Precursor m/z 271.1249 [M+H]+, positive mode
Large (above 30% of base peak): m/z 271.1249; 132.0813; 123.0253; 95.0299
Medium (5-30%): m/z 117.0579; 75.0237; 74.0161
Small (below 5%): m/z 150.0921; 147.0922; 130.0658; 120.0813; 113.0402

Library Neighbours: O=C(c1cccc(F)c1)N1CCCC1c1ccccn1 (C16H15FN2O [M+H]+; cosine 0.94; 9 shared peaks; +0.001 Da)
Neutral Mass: 270.1168
Formula: C16H15FN2O
Fragments: 147.0922 C9H11N2+; 132.0813 C9H10N+; 123.0253 C7H4FO+; 95.0299 C6H4F+
Smiles: O=C(c1ccc(F)cc1)N1CCCC1c1ccccn1
Name: 2-[1-(4-fluorobenzoyl)pyrrolidin-2-yl]pyridine
Instrument: Bruker timsTOF Pro 2
Collision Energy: 20/40/60 eV combined
Ccs: 160.4
